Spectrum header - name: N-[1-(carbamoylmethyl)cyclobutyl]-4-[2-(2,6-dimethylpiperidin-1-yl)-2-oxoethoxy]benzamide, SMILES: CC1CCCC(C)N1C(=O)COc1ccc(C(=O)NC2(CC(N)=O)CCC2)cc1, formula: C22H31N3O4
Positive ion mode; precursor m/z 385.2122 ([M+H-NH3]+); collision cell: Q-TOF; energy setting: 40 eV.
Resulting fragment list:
69.071	0.08 C5H9+
95.049	0.14 C6H7O+
112.113	1.00 C7H14N+
126.129	0.04 C8H16N+
154.123	0.80 C9H16NO+
274.144	0.51 C16H20NO3+
291.163	0.04
291.170	0.02 C16H23N2O3+
292.175	0.03
Collision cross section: 205.6
